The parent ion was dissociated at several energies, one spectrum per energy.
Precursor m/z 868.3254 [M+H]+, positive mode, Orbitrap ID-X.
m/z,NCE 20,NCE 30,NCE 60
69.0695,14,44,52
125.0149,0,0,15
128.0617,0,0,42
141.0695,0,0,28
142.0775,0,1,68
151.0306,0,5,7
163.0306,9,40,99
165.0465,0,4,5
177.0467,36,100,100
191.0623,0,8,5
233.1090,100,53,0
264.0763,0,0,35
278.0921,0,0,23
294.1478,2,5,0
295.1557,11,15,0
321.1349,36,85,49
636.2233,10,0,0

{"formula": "C45H50ClN7O7S", "class": "Diazinanes / Piperazines", "name": "Venetoclax", "smiles": "CC1(C)CCC(CN2CCN(c3ccc(C(=O)NS(=O)(=O)c4ccc(NCC5CCOCC5)c([N+](=O)[O-])c4)c(Oc4cnc5[nH]ccc5c4)c3)CC2)=C(c2ccc(Cl)cc2)C1"}
